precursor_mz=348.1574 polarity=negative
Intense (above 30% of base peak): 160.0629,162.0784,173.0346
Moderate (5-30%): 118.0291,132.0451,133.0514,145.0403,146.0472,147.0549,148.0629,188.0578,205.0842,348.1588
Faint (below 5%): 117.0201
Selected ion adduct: [M-H]-
Give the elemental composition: C18H19N7O
Fragment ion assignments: 173.0346 C7H3N5O-; 162.0784 C7H8N5-; 160.0629 C7H6N5-
Does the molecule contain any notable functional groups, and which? amide, benzene ring, indole, imidazole, pyrimidine
Connectivity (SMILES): CN(CC(=O)NCCc1c[nH]c2ccccc12)c1ncnc2nc[nH]c12
Which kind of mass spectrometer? Bruker timsTOF Pro 2
CE: 40 eV
CCS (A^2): 174.7
